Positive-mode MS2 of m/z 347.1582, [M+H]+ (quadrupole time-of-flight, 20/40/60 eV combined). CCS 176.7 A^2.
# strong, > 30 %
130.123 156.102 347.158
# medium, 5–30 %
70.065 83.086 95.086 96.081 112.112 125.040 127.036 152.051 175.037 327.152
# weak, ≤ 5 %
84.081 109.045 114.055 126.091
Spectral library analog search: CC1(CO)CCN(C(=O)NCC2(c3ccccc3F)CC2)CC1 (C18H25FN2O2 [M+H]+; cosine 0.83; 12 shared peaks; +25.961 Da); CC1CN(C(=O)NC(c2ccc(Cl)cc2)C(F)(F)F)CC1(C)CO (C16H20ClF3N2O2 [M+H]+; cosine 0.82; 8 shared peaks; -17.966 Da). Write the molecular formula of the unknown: C16H21F3N2O3. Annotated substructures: alcohol, urea, benzene ring, piperidine, aryl fluoride. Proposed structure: CC1(CO)CCN(C(=O)NCc2c(F)cccc2OC(F)F)CC1.
